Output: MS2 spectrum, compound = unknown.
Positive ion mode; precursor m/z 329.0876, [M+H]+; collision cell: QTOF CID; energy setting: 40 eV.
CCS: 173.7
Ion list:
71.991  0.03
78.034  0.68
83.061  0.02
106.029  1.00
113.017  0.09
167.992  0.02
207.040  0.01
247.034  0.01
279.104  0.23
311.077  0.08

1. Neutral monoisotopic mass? 328.0794
2. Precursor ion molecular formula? C16H14FN4OS+
3. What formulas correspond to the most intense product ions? 311.077 C16H12FN4S+; 113.017 C4H5N2S+; 106.029 C6H4NO+; 78.034 C5H4N+
4. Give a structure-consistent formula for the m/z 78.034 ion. C5H4N+
5. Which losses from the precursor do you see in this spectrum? H2O (water) to 311.077
6. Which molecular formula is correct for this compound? C16H13FN4OS
7. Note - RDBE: 12
8. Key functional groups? amide; benzene ring; pyridine; imidazole; aryl fluoride
9. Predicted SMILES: Cn1ccnc1Sc1ccc(F)cc1NC(=O)c1cccnc1
